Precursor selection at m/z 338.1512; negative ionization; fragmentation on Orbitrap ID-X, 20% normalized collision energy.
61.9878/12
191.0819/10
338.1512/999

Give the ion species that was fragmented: [M-H]-. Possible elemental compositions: C19H21N3O3 (+0.5 ppm), C15H25F3NO2P (+2.9 ppm), C18H26ClNO3 (-4.9 ppm); 23 CHNOPSFCl formulas within 5 ppm. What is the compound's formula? C19H21N3O3. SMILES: c1c(C(=O)N2CCN(C(=O)c3ccccc3)CC2)cc(=O)[nH]c1CC.
